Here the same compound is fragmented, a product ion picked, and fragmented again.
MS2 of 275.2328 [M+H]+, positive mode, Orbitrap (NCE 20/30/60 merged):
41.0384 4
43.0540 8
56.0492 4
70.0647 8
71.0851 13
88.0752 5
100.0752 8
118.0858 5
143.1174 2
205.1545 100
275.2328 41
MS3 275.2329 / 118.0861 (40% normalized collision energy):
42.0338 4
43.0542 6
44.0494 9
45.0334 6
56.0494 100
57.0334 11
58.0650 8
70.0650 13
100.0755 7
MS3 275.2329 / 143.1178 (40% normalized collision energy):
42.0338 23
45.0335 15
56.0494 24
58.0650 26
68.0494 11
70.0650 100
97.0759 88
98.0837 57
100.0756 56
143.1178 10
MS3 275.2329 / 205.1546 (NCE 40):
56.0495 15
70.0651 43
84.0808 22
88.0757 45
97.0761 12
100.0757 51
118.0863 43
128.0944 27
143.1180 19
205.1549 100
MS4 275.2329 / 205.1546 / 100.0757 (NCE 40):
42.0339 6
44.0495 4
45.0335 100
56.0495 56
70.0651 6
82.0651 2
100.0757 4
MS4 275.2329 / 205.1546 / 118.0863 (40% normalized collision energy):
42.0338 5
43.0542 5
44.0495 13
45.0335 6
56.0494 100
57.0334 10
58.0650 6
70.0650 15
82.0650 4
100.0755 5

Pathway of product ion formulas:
C14H31N2O3+, minus C9H19NO gives C5H12NO2+
C14H31N2O3+, minus C7H16O2 gives C7H15N2O+
C14H31N2O3+, minus C5H10 gives C9H21N2O3+, minus C4H11NO2 gives C5H10NO+
C14H31N2O3+, minus C5H10 gives C9H21N2O3+, minus C4H9NO gives C5H12NO2+
Formula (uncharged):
C14H30N2O3
Structure, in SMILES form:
CCC(C)(C)OCC(O)CN1CCN(CCO)CC1
